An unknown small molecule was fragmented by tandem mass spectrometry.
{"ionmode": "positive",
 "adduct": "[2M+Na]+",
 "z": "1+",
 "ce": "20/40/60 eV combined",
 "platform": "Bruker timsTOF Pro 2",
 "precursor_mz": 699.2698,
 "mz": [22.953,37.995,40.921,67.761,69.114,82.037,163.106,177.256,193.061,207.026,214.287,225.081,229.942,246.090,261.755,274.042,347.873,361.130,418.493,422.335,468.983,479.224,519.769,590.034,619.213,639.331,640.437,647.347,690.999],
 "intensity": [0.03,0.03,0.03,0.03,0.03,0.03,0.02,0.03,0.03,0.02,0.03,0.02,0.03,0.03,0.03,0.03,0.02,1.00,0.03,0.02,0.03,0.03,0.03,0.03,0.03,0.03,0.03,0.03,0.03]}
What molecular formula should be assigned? C17H23ClN2O3. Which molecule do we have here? 4-[1-(4-chloro-2-ethoxybenzoyl)pyrrolidin-3-yl]morpholine. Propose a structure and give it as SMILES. CCOc1cc(Cl)ccc1C(=O)N1CCC(N2CCOCC2)C1.
